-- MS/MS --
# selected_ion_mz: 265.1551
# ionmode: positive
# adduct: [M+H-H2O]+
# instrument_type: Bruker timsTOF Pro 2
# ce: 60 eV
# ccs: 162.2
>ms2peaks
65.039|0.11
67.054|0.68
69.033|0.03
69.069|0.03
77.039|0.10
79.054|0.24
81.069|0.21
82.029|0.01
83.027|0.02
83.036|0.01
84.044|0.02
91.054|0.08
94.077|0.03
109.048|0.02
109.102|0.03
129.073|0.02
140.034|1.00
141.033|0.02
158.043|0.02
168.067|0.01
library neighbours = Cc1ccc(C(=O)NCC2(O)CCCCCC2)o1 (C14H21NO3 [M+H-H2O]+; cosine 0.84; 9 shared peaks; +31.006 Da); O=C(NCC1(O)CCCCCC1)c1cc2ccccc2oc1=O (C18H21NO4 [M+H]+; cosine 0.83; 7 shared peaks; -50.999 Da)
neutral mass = 282.1580
candidate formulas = C14H22N2O4 (+1.5 ppm), C17H21F3 (-4.1 ppm), C12H27O5P (-4.3 ppm), C12H27FN2S2 (-5.6 ppm); 17 CHNOPSFCl formulas within 10 ppm
formula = C14H22N2O4
groups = amide, alcohol, methoxy
smiles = O=C(NCC(O)C1CCCCC1)c1cc(COC)on1
